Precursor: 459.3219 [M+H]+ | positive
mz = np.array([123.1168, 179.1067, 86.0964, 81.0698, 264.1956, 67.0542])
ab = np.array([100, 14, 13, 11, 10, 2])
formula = C27H42N2O4
fragments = 264.1956 C16H26NO2+; 179.1067 C11H15O2+; 123.1168 C9H15+; 86.0964 C5H12N+; 81.0698 C6H9+
smiles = CC12CCC(C(=O)NCCCCCNC(=O)C34CCC(C)(C(=O)C3)C4(C)C)(CC1=O)C2(C)C
instrument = Orbitrap ID-X
collision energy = 45% (normalized)
